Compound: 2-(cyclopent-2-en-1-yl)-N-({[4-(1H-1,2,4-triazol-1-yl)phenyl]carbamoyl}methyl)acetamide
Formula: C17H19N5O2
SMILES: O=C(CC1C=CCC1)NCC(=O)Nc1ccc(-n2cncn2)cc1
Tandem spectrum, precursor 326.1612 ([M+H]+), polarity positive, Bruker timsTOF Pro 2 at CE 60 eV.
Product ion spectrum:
```
118.053 = 148 (C7H6N2+)
134.072 = 213
160.052 = 99
160.075 = 77
161.082 = 129 (C8H9N4+)
173.083 = 270 (C9H9N4+)
187.062 = 999 (C9H7N4O+)
```
CCS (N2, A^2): 192.6
